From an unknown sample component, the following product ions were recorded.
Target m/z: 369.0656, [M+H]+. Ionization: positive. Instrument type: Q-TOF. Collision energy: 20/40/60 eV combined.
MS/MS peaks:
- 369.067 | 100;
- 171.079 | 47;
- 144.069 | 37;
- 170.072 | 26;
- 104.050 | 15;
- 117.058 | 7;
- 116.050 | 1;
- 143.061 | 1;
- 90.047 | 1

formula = C17H12N4O4S
smiles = O=c1[nH]c2ccc(S(=O)(=O)Nc3cnc(-c4ccccc4)nc3)cc2o1
